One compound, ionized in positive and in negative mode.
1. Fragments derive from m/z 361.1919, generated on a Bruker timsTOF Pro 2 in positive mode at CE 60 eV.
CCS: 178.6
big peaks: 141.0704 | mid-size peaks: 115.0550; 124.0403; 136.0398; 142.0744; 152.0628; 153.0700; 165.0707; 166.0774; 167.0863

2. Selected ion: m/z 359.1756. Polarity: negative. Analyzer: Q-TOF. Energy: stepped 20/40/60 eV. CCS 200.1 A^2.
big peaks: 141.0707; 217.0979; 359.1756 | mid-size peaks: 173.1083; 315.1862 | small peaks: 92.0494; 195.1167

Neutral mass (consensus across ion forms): 360.1846 from 361.1919 as [M+H]+, 360.1829 from 359.1756 as [M-H]-
Molecular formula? C23H24N2O2. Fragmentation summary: from the [M+H]+ precursor, 167.0863 C13H11+; 165.0707 C13H9+; 153.0700 C12H9+; 152.0628 C12H8+; 141.0704 C11H9+. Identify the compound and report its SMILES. CC1(Cc2cccc3ccccc23)CCCN1Cc1ncccc1C(=O)O.
